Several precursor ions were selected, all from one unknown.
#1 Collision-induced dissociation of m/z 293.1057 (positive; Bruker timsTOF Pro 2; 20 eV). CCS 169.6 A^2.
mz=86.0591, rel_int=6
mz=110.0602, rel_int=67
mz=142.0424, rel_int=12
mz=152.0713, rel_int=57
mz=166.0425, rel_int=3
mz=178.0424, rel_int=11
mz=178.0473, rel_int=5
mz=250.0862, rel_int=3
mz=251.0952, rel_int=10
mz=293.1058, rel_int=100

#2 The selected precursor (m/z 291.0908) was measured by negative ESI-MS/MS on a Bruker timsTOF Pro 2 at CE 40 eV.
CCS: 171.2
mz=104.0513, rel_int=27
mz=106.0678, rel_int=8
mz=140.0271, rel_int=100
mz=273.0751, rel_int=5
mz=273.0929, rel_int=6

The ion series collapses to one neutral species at 292.0984 from 293.1057 as [M+H]+; 292.0981 from 291.0908 as [M-H]-.
1. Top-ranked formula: C15H17ClN2O2
2. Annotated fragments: from the [M+H]+ precursor, 251.0952 C13H16ClN2O+; 178.0424 C10H9ClN+; 152.0713 C8H10NO2+; 142.0424 C7H9ClN+; 110.0602 C6H8NO+
3. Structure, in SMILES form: Cc1ccc(NC(=O)CCc2c(C)noc2C)c(Cl)c1
